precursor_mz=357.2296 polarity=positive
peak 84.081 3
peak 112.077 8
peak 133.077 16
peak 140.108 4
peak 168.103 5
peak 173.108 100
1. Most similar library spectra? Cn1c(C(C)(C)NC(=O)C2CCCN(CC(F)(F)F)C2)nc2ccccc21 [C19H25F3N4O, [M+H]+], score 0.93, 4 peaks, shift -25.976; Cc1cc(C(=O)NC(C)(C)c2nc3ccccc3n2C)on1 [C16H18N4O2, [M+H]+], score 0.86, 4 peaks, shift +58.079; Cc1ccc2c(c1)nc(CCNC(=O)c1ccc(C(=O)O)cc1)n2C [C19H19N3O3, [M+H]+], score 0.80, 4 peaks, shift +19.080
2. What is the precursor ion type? [M+H]+
3. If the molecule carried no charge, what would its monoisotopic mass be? 356.2212
4. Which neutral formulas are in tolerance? C20H28N4O2 (+3.1 ppm), C16H33FO7 (+3.6 ppm), C19H32O6 (+6.8 ppm); 34 CHNOPSFCl formulas within 10 ppm
5. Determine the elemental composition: C20H28N4O2
6. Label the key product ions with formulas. 173.108 C11H13N2+, 168.103 C9H14NO2+, 140.108 C8H14NO+, 133.077 C8H9N2+, 112.077 C6H10NO+
7. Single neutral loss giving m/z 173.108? C9H16N2O2
8. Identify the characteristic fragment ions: 84.081 = tetrahydropyridinium (piperidine type)
9. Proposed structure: N1(C(=O)CC)CCCC(C(=O)NC(C)(C)c2nc3ccccc3n2C)C1
10. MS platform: Bruker timsTOF Pro 2
11. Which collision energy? 40 eV
12. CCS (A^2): 181.3
